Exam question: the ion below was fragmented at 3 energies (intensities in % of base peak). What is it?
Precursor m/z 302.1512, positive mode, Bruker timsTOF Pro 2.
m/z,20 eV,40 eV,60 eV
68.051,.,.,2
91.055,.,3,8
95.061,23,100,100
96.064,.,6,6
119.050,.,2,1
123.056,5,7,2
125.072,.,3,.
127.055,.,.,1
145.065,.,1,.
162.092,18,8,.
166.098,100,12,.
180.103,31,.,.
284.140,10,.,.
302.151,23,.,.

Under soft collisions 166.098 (C8H12N3O+) leads; under hard collisions 95.061 (C5H7N2+) leads.
State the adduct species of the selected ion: [M+H]+
Which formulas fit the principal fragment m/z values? 180.103 C10H14NO2+, 166.098 C8H12N3O+, 162.092 C10H12NO+, 95.061 C5H7N2+
Give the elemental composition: C16H19N3O3
SMILES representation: O=C(Cc1cnn(C)c1)N1CCOc2ccccc2C1CO
